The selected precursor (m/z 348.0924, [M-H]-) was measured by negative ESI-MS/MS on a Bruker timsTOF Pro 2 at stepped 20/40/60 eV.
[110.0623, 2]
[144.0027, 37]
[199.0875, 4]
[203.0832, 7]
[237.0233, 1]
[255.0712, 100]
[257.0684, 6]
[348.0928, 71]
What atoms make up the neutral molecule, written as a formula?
C17H17ClFN3O2
PRECURSOR_FORMULA:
C17H16ClFN3O2-
Give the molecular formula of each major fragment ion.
255.0712 C12H13ClFN2O-; 203.0832 C11H11N2O2-; 199.0875 C12H11N2O-; 144.0027 C6H4ClFN-
DBE:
10
Structural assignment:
O=C(Nc1ccc(F)c(Cl)c1)C1CCN(C(=O)c2ccc[nH]2)CC1
